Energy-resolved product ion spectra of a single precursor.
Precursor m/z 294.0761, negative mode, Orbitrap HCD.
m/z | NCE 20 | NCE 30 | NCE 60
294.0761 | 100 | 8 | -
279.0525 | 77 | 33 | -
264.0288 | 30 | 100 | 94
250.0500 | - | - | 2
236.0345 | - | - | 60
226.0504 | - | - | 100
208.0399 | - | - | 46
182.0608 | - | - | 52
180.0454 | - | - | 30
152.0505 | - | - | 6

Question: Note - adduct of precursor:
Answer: [M-H]-
Question: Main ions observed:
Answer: 279.0525 C16H9NO4-, 264.0288 C15H6NO4-, 236.0345 C14H6NO3-
Question: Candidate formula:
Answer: C17H13NO4
Question: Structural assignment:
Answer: COc1c(OC)c(O)c2c3c(cc4ccccc42)NC(=O)c13
Question: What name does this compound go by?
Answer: Piperolactam D
